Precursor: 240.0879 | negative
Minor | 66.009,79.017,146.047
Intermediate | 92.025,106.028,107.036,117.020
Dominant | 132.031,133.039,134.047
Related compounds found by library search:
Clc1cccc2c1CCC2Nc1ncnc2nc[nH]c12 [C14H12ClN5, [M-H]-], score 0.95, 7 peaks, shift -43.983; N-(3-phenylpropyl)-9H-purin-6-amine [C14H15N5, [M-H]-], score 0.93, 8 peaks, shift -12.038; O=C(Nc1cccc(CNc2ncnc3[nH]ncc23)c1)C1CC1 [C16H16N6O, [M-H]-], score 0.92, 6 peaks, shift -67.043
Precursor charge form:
[M-H]-
What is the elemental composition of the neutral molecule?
C12H11N5O
Neutral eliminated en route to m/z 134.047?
C7H6O
Ring/double-bond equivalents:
10
SMILES:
Oc1cccc(CNc2ncnc3nc[nH]c23)c1
Instrument:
Orbitrap ID-X
CE:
NCE 60%
